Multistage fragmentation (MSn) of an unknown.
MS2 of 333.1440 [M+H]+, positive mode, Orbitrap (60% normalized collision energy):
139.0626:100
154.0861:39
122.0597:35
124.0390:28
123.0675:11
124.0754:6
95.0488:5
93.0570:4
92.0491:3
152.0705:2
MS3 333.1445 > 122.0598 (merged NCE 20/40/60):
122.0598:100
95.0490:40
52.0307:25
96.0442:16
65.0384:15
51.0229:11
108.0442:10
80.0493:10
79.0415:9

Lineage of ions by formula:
C17H21N2O5+ -(C10H13NO4)-> C7H8NO+
{"formula": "C17H20N2O5", "class": "Benzenoids / Benzene and substituted derivatives", "smiles": "c1cc(NC(=O)Nc2ccc(OC)cc2OC)c(OC)cc1OC", "name": "1,3-bis(2,4-dimethoxyphenyl)urea"}
